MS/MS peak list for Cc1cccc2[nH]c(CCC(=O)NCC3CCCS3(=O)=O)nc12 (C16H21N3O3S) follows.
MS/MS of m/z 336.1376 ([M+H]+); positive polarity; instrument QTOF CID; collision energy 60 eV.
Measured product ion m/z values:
91.055: 3
106.066: 6 C7H8N+
118.066: 9
144.069: 2 C9H8N2+
145.076: 100 C9H9N2+
159.092: 22 C10H11N2+
187.087: 8 C11H11N2O+
CCS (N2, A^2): 176.3
